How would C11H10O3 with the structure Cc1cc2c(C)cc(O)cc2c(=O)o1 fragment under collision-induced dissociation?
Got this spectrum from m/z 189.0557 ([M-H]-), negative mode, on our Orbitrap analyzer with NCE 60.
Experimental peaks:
m/z: 41.003 Int.: 0.41; m/z: 63.024 Int.: 0.24; m/z: 81.034 Int.: 0.54; m/z: 105.035 Int.: 0.71; m/z: 118.042 Int.: 0.28 C8H6O-; m/z: 133.066 Int.: 0.36 C9H9O-; m/z: 145.030 Int.: 0.22 C9H5O2-; m/z: 146.037 Int.: 1.00 C9H6O2-;
m/z: 147.045 Int.: 0.26 C9H7O2-; m/z: 159.045 Int.: 0.49 C10H7O2-; m/z: 174.032 Int.: 0.15 C10H6O3-; m/z: 189.055 Int.: 0.46 C11H9O3-
